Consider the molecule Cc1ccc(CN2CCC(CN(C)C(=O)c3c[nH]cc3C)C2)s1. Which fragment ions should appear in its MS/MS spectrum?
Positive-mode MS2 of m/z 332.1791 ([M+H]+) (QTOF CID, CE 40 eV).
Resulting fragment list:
77.0393 ... 24
84.0811 ... 25
108.0449 ... 151
111.0268 ... 1000
115.1236 ... 140
203.0408 ... 22
218.0636 ... 20
CCS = 178.7
